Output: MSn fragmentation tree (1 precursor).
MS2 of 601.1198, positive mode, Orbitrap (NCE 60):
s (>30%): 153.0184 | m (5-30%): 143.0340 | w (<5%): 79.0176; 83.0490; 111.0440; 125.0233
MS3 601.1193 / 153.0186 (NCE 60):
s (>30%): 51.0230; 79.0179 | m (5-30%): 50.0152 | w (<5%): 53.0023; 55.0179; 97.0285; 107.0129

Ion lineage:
C28H25O15+, minus C21H20O11 gives C7H5O4+
adduct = [M+H]+
formula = C28H24O15
np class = Shikimates and Phenylpropanoids / Flavonoids / Flavonols
name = 2''-O-Galloylquercitrin
smiles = CC1OC(Oc2c(-c3ccc(O)c(O)c3)oc3cc(O)cc(O)c3c2=O)C(OC(=O)c2cc(O)c(O)c(O)c2)C(O)C1O
